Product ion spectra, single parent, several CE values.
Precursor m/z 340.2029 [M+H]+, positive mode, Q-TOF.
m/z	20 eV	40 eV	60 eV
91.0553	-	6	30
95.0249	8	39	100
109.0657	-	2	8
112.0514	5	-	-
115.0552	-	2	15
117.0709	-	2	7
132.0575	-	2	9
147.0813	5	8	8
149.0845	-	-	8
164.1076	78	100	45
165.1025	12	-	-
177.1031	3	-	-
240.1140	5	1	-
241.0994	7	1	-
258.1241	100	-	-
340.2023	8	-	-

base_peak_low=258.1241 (C14H16N3O2+); base_peak_high=95.0249 (C4H3N2O+)
FORMULA: C20H25N3O2
SMILES: COc1cccc(C2(NC(=O)c3ccn(C4CCCCC4)n3)CC2)c1
